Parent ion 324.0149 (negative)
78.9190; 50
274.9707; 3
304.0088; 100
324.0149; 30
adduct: [M-H]-
formula: C13H13BrFN3O
fragments: 304.0088 C13H11BrN3O-; 78.9190 Br-
smiles: CCc1nccn1CC(=O)Nc1ccc(Br)cc1F
instrument: Bruker timsTOF Pro 2
collision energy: 20/40/60 eV combined
ccs: 175.3
